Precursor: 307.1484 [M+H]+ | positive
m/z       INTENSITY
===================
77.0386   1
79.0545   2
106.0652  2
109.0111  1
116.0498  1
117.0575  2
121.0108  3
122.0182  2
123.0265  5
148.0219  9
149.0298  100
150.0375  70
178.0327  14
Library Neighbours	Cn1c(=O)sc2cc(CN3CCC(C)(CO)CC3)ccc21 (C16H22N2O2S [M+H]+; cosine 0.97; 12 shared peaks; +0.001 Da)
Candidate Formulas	C11H17F3N6O (-1.5 ppm), C21H19FO (-2.8 ppm), C16H22N2O2S (+3.0 ppm), C13H20F2N2O4 (+6.6 ppm), C8H19ClN10O (-6.7 ppm); 33 CHNOPSFCl formulas within 10 ppm
Formula	C16H22N2O2S
Fragments	178.0327 C9H8NOS+; 150.0375 C8H8NS+; 149.0298 C8H7NS+
Smiles	CC1(OC)CCN(Cc2ccc3c(c2)sc(=O)n3C)CC1
Name	6-[(4-methoxy-4-methylpiperidin-1-yl)methyl]-3-methyl-2,3-dihydro-1,3-benzothiazol-2-one
Instrument	Bruker timsTOF Pro 2
Collision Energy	60 eV
Ccs	178.7
